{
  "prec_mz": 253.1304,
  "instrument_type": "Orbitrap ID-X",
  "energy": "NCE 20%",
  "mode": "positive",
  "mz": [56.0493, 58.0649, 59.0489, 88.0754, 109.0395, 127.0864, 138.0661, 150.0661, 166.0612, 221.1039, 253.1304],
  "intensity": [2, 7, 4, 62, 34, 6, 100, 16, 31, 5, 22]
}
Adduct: [M+H]+
Candidate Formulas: C8H17FN4O4 (-1.0 ppm), C11H16N4O3 (+3.5 ppm), C10H21ClN2O3 (-3.8 ppm); 5 CHNOPSFCl formulas within 5 ppm
Formula: C11H16N4O3
Smiles: COCCN1CN(C(=O)c2ccnn2C)CC1=O
